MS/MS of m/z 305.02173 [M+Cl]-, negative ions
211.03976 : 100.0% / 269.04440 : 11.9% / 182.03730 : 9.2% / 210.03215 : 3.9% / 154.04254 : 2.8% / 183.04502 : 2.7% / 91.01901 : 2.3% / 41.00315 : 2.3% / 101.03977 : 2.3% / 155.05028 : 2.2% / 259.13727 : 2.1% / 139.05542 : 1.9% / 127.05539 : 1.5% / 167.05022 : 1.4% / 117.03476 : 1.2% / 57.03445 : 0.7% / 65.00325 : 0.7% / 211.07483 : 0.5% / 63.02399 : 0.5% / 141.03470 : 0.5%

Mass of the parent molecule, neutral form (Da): 270.0528
Which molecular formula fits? C15H10O5
Identify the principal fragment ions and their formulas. 269.04440 C15H9O5-, 211.03976 C13H7O3-, 210.03215 C13H6O3-, 182.03730 C12H6O2-
Which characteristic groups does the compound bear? carboxylic acid; benzene ring
Which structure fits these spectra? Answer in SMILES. O=C(O)COc1ccc2c(=O)c3ccccc3oc2c1
Instrument: Orbitrap ID-X, MSn scans merged into one pseudo-MS2
Which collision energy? merged NCE 15/20/40/60
